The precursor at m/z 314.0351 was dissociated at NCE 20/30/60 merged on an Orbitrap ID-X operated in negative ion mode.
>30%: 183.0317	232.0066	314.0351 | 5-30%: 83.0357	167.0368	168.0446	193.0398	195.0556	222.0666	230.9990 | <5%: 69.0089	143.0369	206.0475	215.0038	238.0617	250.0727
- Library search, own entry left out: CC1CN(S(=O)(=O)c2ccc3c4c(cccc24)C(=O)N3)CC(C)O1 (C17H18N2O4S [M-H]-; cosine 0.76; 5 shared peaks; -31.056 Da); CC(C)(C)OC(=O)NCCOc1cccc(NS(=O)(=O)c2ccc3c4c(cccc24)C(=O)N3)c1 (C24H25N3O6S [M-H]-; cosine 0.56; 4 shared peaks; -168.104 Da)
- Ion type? [M-H]-
- Formula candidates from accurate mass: C12H11ClFN3O4 (+0.5 ppm), C13H9N5O3S (-0.7 ppm), C13H15ClNO4P (-1.1 ppm), C14H15Cl2NO3 (-1.7 ppm), C6H14F4N3O3PS (-1.9 ppm); 35 CHNOPSFCl formulas within 5 ppm
- Give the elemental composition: C13H9N5O3S
- Enter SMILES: O=S(=O)(Nc1ncn[nH]1)c1ccc2c3c(cccc13)C(=O)N2
